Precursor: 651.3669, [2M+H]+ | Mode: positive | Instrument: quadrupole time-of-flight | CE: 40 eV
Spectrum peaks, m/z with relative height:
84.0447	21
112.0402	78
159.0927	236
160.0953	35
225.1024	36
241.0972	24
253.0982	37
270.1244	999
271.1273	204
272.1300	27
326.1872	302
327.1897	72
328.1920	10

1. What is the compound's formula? C19H23N3O2
2. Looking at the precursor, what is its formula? C38H47N6O4+
3. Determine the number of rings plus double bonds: 10
4. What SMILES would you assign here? C1CCc2ccc(-c3noc(C4CC(=O)N(C(C)(C)C)C4)n3)cc21
5. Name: 1-tert-butyl-4-[3-(2,3-dihydro-1H-inden-5-yl)-1,2,4-oxadiazol-5-yl]pyrrolidin-2-one
